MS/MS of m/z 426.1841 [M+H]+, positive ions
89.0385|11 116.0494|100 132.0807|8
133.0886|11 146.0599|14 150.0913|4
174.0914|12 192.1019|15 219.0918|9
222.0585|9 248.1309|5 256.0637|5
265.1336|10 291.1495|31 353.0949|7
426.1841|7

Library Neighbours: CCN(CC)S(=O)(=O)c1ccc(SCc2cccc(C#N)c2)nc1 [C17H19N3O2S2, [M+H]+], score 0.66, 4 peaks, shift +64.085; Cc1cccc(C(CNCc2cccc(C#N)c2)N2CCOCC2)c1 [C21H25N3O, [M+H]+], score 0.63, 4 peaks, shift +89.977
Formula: C23H27N3O3S
Name: 1-acetyl-N-[(4-cyanophenyl)methyl]-N-(2-methylpropyl)-1,2,3,4-tetrahydroquinoline-7-sulfonamide
Smiles: CC(=O)N1CCCc2ccc(S(=O)(=O)N(Cc3ccc(C#N)cc3)CC(C)C)cc21
Instrument: Orbitrap ID-X
Collision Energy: stepped or merged NCE 20/30/60
